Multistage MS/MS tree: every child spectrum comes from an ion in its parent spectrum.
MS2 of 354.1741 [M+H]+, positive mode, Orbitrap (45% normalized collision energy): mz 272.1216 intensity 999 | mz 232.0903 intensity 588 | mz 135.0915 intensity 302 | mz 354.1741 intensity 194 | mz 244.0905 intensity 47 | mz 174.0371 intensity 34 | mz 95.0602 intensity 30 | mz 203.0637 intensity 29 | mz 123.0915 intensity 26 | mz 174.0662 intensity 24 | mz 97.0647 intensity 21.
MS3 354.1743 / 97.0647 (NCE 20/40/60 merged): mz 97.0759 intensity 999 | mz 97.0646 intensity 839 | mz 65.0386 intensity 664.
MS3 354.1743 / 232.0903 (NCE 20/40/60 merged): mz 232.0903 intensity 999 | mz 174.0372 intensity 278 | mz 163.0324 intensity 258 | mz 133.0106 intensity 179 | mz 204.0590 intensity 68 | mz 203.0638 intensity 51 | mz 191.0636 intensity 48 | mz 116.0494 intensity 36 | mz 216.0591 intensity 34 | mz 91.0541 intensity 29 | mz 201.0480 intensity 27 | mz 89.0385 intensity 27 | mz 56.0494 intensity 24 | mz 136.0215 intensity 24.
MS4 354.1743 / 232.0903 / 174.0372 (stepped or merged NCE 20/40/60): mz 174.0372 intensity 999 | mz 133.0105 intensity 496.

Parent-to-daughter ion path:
C19H24N5S+, minus C7H10N2 gives C12H14N3S+, minus C2H6N2 gives C10H8NS+
Q: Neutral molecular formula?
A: C19H23N5S
Q: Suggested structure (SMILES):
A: Cc1cnn(CC2CN(c3nc(C)nc4sc5c(c34)CCCC5)C2)c1
